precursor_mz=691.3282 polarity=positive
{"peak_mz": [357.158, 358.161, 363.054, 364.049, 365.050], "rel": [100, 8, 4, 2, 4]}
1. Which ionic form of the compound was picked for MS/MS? [2M+Na]+
2. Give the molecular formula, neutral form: C18H23FN2O3
3. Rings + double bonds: 8
4. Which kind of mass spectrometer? Bruker timsTOF Pro 2
5. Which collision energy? 20 eV
6. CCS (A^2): 252.5
